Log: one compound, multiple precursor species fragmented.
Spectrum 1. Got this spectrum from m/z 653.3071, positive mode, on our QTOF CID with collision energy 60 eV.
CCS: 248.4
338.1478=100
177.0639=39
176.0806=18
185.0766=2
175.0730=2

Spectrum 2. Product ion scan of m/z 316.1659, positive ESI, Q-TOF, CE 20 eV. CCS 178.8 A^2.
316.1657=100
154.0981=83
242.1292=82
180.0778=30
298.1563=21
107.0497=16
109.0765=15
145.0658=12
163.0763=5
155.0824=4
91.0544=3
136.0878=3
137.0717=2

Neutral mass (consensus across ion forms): 315.1589 from 653.3071 as [2M+Na]+, 315.1586 from 316.1659 as [M+H]+
Which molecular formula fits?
C17H21N3O3
Q: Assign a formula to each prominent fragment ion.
from the [2M+Na]+ precursor, 338.1478 C17H21N3NaO3+, 176.0806 C7H11N3NaO+
What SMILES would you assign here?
Cc1cc(C)n(CC(=O)NC(c2ccccc2)C(C)C(=O)O)n1
Putative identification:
3-[2-(3,5-dimethyl-1H-pyrazol-1-yl)acetamido]-2-methyl-3-phenylpropanoic acid
